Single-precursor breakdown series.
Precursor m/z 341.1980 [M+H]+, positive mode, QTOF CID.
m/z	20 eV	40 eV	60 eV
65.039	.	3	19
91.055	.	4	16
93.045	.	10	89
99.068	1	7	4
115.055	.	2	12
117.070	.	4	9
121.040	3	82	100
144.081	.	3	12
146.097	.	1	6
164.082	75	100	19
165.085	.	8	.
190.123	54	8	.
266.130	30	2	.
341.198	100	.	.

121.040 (C6H5N2O+) becomes the base peak at high energy, while 341.198 (C19H25N4O2+) holds that role at low energy.
formula	C19H24N4O2
smiles	n1nc(C)ccc1C(=O)N(C)CC1OCCN(C)C1c1ccccc1
name	N,6-dimethyl-N-{[(2S,3S)-4-methyl-3-phenylmorpholin-2-yl]methyl}pyridazine-3-carboxamide
